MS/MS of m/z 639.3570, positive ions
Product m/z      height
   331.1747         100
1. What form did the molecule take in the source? [2M+Na]+
2. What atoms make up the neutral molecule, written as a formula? C15H24N4O3
3. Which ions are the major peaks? 331.1747 C15H24N4NaO3+
4. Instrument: Bruker timsTOF Pro 2
5. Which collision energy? 20 eV
6. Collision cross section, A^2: 246.5
